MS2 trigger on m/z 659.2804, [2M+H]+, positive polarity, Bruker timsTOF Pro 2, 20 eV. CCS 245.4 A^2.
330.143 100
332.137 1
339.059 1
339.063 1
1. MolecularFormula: C15H18F3N3O2
